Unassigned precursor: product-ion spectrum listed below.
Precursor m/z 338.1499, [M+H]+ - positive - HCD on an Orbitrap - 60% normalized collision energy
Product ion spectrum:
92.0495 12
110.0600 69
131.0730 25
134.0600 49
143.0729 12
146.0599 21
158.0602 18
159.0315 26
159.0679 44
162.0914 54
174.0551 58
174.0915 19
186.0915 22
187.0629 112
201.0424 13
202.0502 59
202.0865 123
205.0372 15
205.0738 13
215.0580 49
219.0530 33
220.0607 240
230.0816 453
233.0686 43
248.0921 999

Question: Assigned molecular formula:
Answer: C19H19N3O3
Question: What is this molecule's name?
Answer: 1-ethyl-6-methoxy-4-oxo-N-(pyridin-2-ylmethyl)-1,4-dihydroquinoline-3-carboxamide
Question: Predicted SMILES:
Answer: CCn1cc(C(=O)NCc2ccccn2)c(=O)c2cc(OC)ccc21
